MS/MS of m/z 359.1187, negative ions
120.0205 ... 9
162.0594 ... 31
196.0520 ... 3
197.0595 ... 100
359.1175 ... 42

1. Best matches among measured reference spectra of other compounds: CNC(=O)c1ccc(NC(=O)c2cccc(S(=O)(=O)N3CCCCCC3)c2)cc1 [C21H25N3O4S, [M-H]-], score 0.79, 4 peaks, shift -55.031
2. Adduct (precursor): [M-H]-
3. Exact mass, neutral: 360.1256
4. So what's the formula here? C17H20N4O3S
5. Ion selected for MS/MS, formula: C17H19N4O3S-
6. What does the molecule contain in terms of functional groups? amide; sulfonamide; benzene ring; pyrimidine
7. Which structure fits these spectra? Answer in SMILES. O=C(Nc1ccncn1)c1cccc(S(=O)(=O)N2CCCCCC2)c1
8. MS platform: Bruker timsTOF Pro 2
9. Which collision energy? 40 eV
10. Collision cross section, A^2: 184.6
